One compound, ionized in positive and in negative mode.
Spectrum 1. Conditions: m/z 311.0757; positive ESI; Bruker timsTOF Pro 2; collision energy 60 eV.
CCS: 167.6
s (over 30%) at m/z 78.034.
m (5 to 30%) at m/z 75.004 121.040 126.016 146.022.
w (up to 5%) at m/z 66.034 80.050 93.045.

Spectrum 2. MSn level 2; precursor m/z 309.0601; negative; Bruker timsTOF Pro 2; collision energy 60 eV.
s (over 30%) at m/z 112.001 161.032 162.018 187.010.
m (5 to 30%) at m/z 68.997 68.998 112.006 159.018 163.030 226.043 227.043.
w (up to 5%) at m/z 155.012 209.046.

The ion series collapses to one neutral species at 310.0684 from 311.0757 as [M+H]+, 310.0674 from 309.0601 as [M-H]-.
{"formula": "C13H9F3N4O2", "fragments": "from the [M+H]+ precursor, 146.022 C6H3F3N+, 93.045 C5H5N2+, 78.034 C5H4N+", "smiles": "c1cnc(NC(=O)c2ccc(C(N)=O)cn2)cc1C(F)(F)F"}
